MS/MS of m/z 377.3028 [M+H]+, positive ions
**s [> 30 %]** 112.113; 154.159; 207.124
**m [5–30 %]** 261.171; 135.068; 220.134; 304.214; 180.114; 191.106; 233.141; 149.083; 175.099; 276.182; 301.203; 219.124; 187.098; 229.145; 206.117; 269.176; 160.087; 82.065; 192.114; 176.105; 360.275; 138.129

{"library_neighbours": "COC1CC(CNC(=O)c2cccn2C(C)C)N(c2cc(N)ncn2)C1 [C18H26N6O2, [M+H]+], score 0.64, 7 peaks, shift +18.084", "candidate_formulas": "C20H36N6O (+1.2 ppm), C18H41N4O2P (-3.2 ppm), C22H42F2S (-5.3 ppm), C24H40O3 (-5.9 ppm); 14 CHNOPSFCl formulas within 10 ppm", "formula": "C20H36N6O", "fragments": "261.171 C14H21N4O+, 207.124 C10H15N4O+, 154.159 C10H20N+, 135.068 C6H7N4+, 112.113 C7H14N+", "rdbe": "6", "smiles": "COC1CC(CN)N(c2cc(NCCC3CCN(C(C)C)CC3)ncn2)C1", "instrument": "Bruker timsTOF Pro 2", "collision_energy": "60 eV", "ccs": "206.4"}
